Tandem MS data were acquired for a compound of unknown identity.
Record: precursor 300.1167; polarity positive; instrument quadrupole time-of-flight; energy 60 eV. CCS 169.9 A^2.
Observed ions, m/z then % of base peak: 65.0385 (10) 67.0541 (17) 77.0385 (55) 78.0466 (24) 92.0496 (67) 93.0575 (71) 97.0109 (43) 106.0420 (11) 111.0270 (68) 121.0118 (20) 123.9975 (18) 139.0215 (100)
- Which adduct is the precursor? [M+H]+
- What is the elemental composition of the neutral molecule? C16H17N3OS
- Any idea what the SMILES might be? CCc1ccsc1C(=O)N(CCC#N)Cc1cccnc1
